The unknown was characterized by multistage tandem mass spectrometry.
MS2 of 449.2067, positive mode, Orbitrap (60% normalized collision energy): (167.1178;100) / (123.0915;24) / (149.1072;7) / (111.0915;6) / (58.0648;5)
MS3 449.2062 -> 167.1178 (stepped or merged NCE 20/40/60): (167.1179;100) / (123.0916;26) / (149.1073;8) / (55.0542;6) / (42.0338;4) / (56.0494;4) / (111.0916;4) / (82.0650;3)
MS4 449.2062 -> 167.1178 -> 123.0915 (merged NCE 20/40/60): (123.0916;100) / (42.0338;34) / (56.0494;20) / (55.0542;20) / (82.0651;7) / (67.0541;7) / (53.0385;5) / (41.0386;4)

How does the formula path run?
C26H29N2O5+ -(C17H14O4)-> C9H15N2O+ -(C2H4O)-> C7H11N2+
ADDUCT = [M+H]+
FORMULA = C26H28N2O5
SMILES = Cc1cc(C)cc(Oc2coc3cc(OCC(O)Cn4nc(C)c(C)c4C)ccc3c2=O)c1
